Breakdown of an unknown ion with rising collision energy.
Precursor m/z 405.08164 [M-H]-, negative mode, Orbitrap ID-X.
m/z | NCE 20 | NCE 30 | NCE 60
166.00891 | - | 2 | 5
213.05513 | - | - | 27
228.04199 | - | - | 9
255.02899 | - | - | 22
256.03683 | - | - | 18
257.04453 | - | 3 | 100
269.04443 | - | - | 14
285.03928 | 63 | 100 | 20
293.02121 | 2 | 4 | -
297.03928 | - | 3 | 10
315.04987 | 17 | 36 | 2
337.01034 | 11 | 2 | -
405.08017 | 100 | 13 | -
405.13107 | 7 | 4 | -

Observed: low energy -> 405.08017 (C19H17O10-) base peak; high energy -> 257.04453 (C14H9O5-) base peak.
Fragments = 315.04987 C16H11O7-; 285.03928 C15H9O6-; 269.04443 C15H9O5-; 257.04453 C14H9O5-; 256.03683 C14H8O5-; 255.02899 C14H7O5-; 213.05513 C13H9O3-
Formula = C19H18O10
Class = Organoheterocyclic compounds > Benzopyrans > 1-benzopyrans
Name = Lancerin
Smiles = c12c(O)cc(O)c(C3OC(CO)C(O)C(O)C3O)c1oc1ccc(O)cc1c2=O
